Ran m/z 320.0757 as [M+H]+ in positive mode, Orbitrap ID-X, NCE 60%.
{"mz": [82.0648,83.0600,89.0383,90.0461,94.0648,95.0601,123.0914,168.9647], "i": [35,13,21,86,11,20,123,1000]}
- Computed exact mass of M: 319.0684
- Suggest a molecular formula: C15H18BrN3
- Index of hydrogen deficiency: 8
- Molecular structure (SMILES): Cc1nccn1CC1CN(Cc2ccccc2Br)C1
- Putative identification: 1-({1-[(2-bromophenyl)methyl]azetidin-3-yl}methyl)-2-methyl-1H-imidazole
